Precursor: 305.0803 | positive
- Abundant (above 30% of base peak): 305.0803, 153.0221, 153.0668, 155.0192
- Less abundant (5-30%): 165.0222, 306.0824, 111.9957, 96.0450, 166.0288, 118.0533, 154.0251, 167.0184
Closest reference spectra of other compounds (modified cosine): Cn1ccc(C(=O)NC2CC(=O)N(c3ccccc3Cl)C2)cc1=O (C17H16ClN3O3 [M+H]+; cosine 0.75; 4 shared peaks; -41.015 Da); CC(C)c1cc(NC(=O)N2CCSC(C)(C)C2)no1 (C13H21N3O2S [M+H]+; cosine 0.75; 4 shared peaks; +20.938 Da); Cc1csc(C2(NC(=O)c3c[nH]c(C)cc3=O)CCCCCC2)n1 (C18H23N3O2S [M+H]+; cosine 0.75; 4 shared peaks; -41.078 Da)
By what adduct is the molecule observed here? [M+H]+
Possible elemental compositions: C14H13ClN4O2 (+1.1 ppm), C9H16ClF3N4S (-2.0 ppm), C10H6F2N10 (-4.8 ppm), C15H16N2OS2 (+8.6 ppm); 70 CHNOPSFCl formulas within 10 ppm
Assigned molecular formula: C14H13ClN4O2
Top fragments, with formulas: 165.0222 C8H6ClN2+, 153.0221 C7H6ClN2+, 118.0533 C7H6N2+, 96.0450 C5H6NO+
Tentative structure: O=C1NC(=O)C2CN(Cc3cnc4ccc(Cl)cn34)CC12
Instrument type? Bruker timsTOF Pro 2
Which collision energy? stepped 20/40/60 eV
CCS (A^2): 164.7
